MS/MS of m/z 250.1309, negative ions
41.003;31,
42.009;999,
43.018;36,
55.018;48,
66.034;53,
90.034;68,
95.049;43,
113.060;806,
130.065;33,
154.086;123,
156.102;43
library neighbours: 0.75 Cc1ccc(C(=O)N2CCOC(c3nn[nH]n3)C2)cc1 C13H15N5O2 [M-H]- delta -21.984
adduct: [M-H]-
candidate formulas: C11H17N5O2 (-0.2 ppm), C11H25NOS2 (+1.7 ppm), C6H18ClN9 (+3.2 ppm), C8H18FN5O3 (-4.7 ppm)
formula: C11H17N5O2
fragments: 55.018 C3H3O-; 43.018 C2H3O-; 41.003 C2HO-
smiles: O=C(C1CC1(C)C)N1CCOC(c2nn[nH]n2)C1
instrument: Orbitrap ID-X
collision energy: 60% (normalized)
